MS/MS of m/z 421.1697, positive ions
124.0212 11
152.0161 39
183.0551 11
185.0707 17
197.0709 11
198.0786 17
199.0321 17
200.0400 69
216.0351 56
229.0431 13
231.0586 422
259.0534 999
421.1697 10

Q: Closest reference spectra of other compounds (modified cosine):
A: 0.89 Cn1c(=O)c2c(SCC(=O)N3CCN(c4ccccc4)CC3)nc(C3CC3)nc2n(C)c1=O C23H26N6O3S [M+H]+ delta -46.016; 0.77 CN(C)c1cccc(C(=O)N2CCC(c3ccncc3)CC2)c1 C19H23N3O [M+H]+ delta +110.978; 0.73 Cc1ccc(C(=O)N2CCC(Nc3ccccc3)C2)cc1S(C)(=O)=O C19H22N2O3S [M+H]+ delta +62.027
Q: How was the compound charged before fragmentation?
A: [M+H]+
Q: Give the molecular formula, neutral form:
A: C23H24N4O2S
Q: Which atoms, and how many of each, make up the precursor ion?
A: C23H25N4O2S+
Q: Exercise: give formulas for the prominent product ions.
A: 259.0534 C13H11N2O2S+, 231.0586 C12H11N2OS+, 216.0351 C11H8N2OS+, 200.0400 C11H8N2S+
Q: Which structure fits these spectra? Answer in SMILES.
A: COc1ccccc1-c1ccc(SCC(=O)N2CCN(c3ccccc3)CC2)nn1
Q: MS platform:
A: Orbitrap ID-X
Q: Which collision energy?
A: NCE 15/20/60 merged
